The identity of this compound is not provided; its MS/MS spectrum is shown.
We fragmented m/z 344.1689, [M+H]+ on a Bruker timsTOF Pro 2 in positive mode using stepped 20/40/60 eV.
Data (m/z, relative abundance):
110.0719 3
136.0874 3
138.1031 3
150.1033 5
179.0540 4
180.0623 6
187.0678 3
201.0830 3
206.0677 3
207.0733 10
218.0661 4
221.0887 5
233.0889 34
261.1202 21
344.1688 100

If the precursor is [M+H]+, then M = 344.1689 - 1.0073 = 343.1616 Da.
Of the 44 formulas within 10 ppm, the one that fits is C18H19F2N5 (+2.2 ppm, RDBE 11).
Peak-by-peak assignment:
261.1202 C15H15F2N2+, loss of C3H5N3
233.0889 C13H11F2N2+, loss of C5H9N3
221.0887 C12H11F2N2+, loss of C6H9N3
218.0661 C12H8F2N2+, loss of C6H12N3
207.0733 C11H9F2N2+, loss of C7H11N3
180.0623 C10H8F2N+, loss of C8H12N4
179.0540 C10H7F2N+, loss of C8H13N4
150.1033 C8H12N3+, loss of C10H8F2N2
138.1031 C7H12N3+, loss of C11H8F2N2
Substructures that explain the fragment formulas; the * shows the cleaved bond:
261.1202 *C1CCCN(c2cc(C)nc3c(F)c(F)ccc23)C1
180.0623 *c1cc(C)nc2c(F)c(F)ccc12
179.0540 *c1cc(C)nc2c(F)c(F)ccc12
150.1033 *CCCC(C*)c1nncn1C
Here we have 7,8-difluoro-2-methyl-4-[3-(4-methyl-4H-1,2,4-triazol-3-yl)piperidin-1-yl]quinoline, C18H19F2N5, whose SMILES is Cc1cc(N2CCCC(c3nncn3C)C2)c2ccc(F)c(F)c2n1.
